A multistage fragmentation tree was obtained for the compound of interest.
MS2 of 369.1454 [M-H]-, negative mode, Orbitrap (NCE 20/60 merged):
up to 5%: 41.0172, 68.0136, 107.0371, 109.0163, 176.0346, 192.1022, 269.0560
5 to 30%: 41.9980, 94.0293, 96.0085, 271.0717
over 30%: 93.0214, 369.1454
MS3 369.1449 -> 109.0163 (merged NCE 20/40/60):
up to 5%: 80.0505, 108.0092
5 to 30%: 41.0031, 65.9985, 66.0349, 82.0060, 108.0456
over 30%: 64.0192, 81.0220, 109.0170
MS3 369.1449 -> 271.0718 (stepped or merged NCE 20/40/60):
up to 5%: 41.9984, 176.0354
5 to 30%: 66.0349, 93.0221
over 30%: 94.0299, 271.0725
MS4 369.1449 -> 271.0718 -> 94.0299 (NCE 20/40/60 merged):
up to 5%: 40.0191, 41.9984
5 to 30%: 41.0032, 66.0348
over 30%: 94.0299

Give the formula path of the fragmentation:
C20H21N2O5- -(C6H10O)-> C14H11N2O4- -(C9H7NO3)-> C5H4NO-
Question: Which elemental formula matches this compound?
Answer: C20H22N2O5
Question: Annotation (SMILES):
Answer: COC(=O)c1ccc(NC(=O)c2ccnc(OCC3CCOCC3)c2)cc1
